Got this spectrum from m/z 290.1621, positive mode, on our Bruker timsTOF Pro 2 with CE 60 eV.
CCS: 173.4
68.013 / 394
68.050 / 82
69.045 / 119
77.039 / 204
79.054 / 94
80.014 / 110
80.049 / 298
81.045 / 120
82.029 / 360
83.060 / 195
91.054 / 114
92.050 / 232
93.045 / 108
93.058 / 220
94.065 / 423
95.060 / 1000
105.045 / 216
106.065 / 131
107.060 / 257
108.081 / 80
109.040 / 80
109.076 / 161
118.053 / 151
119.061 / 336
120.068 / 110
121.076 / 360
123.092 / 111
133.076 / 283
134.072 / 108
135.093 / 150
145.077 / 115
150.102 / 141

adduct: [M+H]+
candidate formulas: C14H19N5O2 (+3.3 ppm), C8H21F2N5O4 (-4.6 ppm), C14H27NOS2 (+4.9 ppm), C11H23ClF3N3 (+5.4 ppm), C13H23NO6 (+7.9 ppm); 13 CHNOPSFCl formulas within 10 ppm
formula: C14H19N5O2
smiles: COCc1nc(O)cc(N2CCC(c3cnn(C)c3)C2)n1
name: 2-(methoxymethyl)-6-[3-(1-methyl-1H-pyrazol-4-yl)pyrrolidin-1-yl]pyrimidin-4-ol
